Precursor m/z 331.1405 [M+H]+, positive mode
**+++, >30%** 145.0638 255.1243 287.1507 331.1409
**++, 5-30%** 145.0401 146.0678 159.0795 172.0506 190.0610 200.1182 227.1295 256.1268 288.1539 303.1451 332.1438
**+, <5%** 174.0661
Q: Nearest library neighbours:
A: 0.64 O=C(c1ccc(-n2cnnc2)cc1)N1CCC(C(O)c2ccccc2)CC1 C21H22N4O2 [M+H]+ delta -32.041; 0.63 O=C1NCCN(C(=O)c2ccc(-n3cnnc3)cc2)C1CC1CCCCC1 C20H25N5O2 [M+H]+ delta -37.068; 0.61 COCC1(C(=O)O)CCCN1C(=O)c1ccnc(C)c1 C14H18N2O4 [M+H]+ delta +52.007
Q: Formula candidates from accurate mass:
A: C16H18N4O4 (+1.3 ppm), C14H17F3N4O2 (+8.7 ppm), C13H22N4O4S (-8.9 ppm), C16H23FO4S (+9.4 ppm); 56 CHNOPSFCl formulas within 10 ppm
Q: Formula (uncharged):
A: C16H18N4O4
Q: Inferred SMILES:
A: COCC1(C(=O)O)CCCN1C(=O)c1ccc(-n2cnnc2)cc1
Q: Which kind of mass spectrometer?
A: Bruker timsTOF Pro 2
Q: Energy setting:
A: stepped 20/40/60 eV
Q: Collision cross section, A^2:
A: 188.5
